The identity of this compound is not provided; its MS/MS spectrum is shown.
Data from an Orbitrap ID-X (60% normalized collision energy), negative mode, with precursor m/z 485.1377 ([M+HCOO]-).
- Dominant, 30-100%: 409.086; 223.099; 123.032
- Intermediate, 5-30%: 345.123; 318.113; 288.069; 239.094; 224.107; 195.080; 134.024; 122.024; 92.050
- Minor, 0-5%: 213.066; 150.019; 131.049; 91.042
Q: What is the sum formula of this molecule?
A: C23H24N2O5S
Q: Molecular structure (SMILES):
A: COc1ccc(OC)c(NS(=O)(=O)c2ccc(NC(=O)CCc3ccccc3)cc2)c1
